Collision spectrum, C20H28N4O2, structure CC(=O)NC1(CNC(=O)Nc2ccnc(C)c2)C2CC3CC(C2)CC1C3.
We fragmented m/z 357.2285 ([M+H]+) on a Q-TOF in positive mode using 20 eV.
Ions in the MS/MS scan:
HIGH (over 30%): 223.1813 [C13H23N2O+]	357.2292 [C20H29N4O2+]
MID (5 to 30%): 135.0562 [C7H7N2O+]	206.1546 [C13H20NO+]
LOW (up to 5%): 164.1440 [C11H18N+]
Ion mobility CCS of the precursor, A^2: 193.4
